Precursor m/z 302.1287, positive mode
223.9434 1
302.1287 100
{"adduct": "[M+H]+", "neutral_mass": "301.1215", "candidate_formulas": "C19H15N3O (-0.3 ppm), C11H25ClNO4P (+1.5 ppm), C11H19N5O3S (+1.9 ppm), C10H21ClFN3O4 (+3.2 ppm), C10H24ClN3O3S (-4.2 ppm); 18 CHNOPSFCl formulas within 5 ppm", "formula": "C19H15N3O", "instrument": "Orbitrap ID-X", "collision_energy": "20% (normalized)"}
